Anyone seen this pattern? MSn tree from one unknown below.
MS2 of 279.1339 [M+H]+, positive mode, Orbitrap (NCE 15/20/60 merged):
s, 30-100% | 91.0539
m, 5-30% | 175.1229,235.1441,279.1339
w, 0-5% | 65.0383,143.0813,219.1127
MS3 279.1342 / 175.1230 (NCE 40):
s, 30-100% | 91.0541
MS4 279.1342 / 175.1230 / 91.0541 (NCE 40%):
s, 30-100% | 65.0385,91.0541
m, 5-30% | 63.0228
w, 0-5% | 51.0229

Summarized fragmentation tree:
C14H19N2O4+, minus C3H4O4 gives C11H15N2+, minus C4H8N2 gives C7H7+
{"formula": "C14H18N2O4", "smiles": "C1CNCC(C(=O)OC)N1C(=O)OCc1ccccc1"}
